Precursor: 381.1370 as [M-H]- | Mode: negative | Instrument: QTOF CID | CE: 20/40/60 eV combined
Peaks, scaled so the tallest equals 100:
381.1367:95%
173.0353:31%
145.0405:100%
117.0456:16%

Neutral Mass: 382.1441
Candidate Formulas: C20H19FN4O3 (+0.4 ppm), C16H28Cl2N2O4 (+4.4 ppm), C18H19ClN8 (+5.6 ppm), C14H26N2O8S (+8.6 ppm); 113 CHNOPSFCl formulas within 10 ppm
Formula: C20H19FN4O3
Smiles: C(C(=O)N1CCN(C(=O)c2cccc(F)c2)CC1)n1c(=O)[nH]c2ccccc21
